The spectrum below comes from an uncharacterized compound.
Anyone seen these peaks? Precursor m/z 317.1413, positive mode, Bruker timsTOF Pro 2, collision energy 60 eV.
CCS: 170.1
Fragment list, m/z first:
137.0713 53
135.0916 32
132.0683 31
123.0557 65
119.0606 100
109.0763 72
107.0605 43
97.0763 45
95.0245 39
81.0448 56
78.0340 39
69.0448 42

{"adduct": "[M+H]+", "formula": "C16H17FN4O2", "smiles": "c1(C2OCCC2Nc2nc3cc(F)ccc3o2)nccn1CC", "name": "N-[(2S,3S)-2-(1-ethyl-1H-imidazol-2-yl)oxolan-3-yl]-5-fluoro-1,3-benzoxazol-2-amine"}
